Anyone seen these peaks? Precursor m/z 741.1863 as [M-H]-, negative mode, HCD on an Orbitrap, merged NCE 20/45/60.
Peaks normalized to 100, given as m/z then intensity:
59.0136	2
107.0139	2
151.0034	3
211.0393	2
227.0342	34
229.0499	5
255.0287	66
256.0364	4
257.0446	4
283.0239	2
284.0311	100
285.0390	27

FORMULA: C32H38O20
SMILES: O=c1c(OC2OC(CO)C(O)C(OC3OC(CO)C(O)C(O)C3OC3OCC(O)C(O)C3O)C2O)c(-c2ccc(O)cc2)oc2cc(O)cc(O)c12
